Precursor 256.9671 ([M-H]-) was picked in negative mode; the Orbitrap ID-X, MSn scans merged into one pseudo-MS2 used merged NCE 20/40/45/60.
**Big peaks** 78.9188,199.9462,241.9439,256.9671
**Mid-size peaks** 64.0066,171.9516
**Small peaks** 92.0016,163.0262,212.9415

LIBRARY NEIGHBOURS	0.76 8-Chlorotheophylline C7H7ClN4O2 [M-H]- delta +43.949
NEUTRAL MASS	257.9752
FORMULA	C7H7BrN4O2
DIAGNOSTIC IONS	78.9188 = bromide
RDBE	6
NAME	8-Bromotheophylline
SMILES	Cn1c(=O)c2[nH]c(Br)nc2n(C)c1=O
